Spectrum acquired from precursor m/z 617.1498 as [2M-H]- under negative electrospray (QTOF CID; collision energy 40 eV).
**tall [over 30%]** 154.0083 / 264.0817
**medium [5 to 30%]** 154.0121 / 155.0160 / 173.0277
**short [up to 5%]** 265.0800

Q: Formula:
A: C13H15N3O4S
Q: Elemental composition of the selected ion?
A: C26H29N6O8S2-
Q: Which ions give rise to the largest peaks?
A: 173.0277 C7H9O3S-; 155.0160 C7H7O2S-; 154.0083 C5H4N3OS-
Q: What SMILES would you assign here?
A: c1(CC(=O)O)ccc(S(=O)(=O)Nc2cc(C)n(C)n2)cc1
